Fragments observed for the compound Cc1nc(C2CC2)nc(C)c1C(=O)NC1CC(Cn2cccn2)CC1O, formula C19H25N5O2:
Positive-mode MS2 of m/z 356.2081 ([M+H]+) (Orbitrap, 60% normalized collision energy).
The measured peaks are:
- Abundant (30-100%): 175.087 [C10H11N2O+], 147.092 [C9H11N2+], 79.054 [C6H7+], 69.044 [C3H5N2+]
- Less abundant (5-30%): 132.068 [C8H8N2+], 108.044 [C6H6NO+], 107.060 [C6H7N2+], 106.065 [C7H8N+], 95.049 [C6H7O+], 80.049 [C5H6N+], 68.049 [C4H6N+], 67.018 [C4H3O+]
